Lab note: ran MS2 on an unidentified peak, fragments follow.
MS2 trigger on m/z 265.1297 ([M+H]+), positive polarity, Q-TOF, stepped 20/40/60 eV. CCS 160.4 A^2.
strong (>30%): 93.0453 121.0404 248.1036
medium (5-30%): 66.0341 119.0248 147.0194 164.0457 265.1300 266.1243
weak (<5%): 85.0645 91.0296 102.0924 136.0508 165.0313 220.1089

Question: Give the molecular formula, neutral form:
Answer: C12H16N4O3
Question: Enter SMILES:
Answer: CC1(NC(=O)Nc2ccc(C(N)=O)nc2)CCOC1
